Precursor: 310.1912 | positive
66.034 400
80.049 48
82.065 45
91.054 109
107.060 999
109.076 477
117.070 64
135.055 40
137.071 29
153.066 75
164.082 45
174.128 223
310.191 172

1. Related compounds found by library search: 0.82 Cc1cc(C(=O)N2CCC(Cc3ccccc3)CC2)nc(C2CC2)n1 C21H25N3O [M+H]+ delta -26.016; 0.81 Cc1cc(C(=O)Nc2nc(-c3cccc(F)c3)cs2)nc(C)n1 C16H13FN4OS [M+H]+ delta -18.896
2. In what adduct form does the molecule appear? [M+H]+
3. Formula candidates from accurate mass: C19H23N3O (-0.6 ppm), C9H21F2N9O (+0.7 ppm), C11H25ClFN7 (-1.5 ppm), C14H23F4N3 (+3.6 ppm), C16H24FN3O2 (-4.3 ppm); 7 CHNOPSFCl formulas within 5 ppm
4. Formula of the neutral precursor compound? C19H23N3O
5. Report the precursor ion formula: C19H24N3O+
6. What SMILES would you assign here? c1ccccc1CC1CCN(C(=O)c2ncnc(C)c2C)CC1
7. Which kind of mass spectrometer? Orbitrap ID-X
8. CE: 45% (normalized)
